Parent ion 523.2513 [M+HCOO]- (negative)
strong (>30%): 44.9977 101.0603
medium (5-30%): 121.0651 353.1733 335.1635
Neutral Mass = 478.2531
Candidate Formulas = C27H36F2O5 (0.0 ppm), C18H39FN2O11 (-1.4 ppm), C22H37ClF2N4O3 (+1.8 ppm), C16H40Cl2N8O4 (-3.9 ppm); 84 CHNOPSFCl formulas within 5 ppm
Formula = C27H36F2O5
Class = Steroids and steroid derivatives / Pregnane steroids
Name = diflucortolone valerate
Smiles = CCCCC(=O)OCC(=O)C1C(C)CC2C3CC(F)C4=CC(=O)C=CC4(C)C3(F)C(O)CC21C
Instrument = Orbitrap ID-X
Collision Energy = NCE 60
